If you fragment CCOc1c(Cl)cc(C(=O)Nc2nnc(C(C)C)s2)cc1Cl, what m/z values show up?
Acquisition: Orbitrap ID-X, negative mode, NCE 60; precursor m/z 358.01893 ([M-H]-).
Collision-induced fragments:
mz[41.99796]=3 = CNO-
mz[57.97502]=9
mz[141.03564]=16
mz[156.94810]=2 = C6HCl2N-
mz[171.05533]=2
mz[184.94282]=35 = C7HCl2NO-
mz[185.95071]=3 = C7H2Cl2NO-
mz[192.97974]=6
mz[200.93777]=3 = C7HCl2NO2-
mz[218.90672]=6
mz[227.94858]=100
mz[232.90970]=2
mz[256.98758]=25
mz[259.92032]=2
